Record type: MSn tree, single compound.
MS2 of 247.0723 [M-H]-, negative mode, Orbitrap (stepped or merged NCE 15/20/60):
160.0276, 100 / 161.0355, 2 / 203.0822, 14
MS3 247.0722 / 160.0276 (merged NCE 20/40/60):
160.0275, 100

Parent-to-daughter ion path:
C12H11N2O4-, minus C4H7O2 gives C8H4N2O2-
{"formula": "C12H12N2O4", "smiles": "CC(C)C(C(=O)O)N1C(=O)c2ccncc2C1=O"}
